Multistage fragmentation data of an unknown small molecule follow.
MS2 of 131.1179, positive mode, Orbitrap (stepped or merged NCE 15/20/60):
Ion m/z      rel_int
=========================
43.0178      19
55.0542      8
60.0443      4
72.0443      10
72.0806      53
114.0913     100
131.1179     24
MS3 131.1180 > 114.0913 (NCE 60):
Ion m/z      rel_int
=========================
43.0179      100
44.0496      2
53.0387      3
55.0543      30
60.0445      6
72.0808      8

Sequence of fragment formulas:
C6H15N2O+ -(H3N)-> C6H12NO+
Q: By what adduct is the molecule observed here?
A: [M+H]+
Q: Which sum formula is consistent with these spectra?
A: C6H14N2O
Q: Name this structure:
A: N-(4-aminobutyl)acetamide
Q: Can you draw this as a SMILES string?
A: CC(=O)NCCCCN
Q: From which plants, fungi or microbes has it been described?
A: Homo sapiens
